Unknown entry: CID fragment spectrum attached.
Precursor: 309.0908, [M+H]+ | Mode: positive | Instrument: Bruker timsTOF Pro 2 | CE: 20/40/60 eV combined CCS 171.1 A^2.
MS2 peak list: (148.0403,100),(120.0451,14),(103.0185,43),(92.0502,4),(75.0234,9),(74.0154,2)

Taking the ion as [M+H]+, the neutral mass is 309.0908 - 1.0073 = 308.0835 Da.
Elemental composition C14H16N2O4S (+1.4 ppm, RDBE 8), picked from 63 formulas within 10 ppm.
Formulas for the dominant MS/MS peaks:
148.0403 C8H6NO2+, loss of C6H11NO2S
120.0451 C7H6NO+, loss of C7H11NO3S
103.0185 C7H3O+, loss of C7H14N2O3S
92.0502 C6H6N+, loss of C8H11NO4S
75.0234 C6H3+, loss of C8H14N2O4S
Substructures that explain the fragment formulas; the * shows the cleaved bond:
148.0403 *C(=O)c1ccc(C(N)=O)cc1
120.0451 *c1ccc(C(N)=O)cc1
75.0234 *c1ccc(*)cc1
Confirmed: c1(C(=O)N2CSCC2C(=O)OCC)ccc(C(N)=O)cc1 (C14H16N2O4S).
